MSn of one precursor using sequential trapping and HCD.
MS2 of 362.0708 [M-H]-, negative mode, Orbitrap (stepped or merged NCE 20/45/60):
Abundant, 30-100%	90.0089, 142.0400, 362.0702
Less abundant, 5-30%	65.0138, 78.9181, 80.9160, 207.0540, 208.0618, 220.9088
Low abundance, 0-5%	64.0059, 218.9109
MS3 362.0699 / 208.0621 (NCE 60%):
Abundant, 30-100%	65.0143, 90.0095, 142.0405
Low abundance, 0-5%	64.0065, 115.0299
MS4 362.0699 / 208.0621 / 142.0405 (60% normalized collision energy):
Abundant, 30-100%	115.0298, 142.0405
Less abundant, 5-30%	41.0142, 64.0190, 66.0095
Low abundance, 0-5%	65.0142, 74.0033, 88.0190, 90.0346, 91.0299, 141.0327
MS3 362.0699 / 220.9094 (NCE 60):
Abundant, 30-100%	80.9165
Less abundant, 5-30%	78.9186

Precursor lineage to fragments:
C18H12N5O2S-, minus C7H6O2S gives C11H6N5-
{"formula": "C18H13N5O2S", "smiles": "Cc1ccccc1S(=O)(=O)Nc1nc2nc3ccccc3n2cc1C#N"}
